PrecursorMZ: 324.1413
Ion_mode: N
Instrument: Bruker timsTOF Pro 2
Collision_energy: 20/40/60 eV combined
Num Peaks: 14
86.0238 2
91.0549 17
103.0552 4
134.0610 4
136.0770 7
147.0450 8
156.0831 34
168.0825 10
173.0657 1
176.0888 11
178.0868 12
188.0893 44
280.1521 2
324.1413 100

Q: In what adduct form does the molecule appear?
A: [M-H]-
Q: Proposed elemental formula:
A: C17H21F2NO3
Q: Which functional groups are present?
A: carboxylic acid, amide, benzene ring
Q: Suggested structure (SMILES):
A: c1cccc(CC(C(=O)O)N(C)C(=O)C2CCC(F)(F)CC2)c1
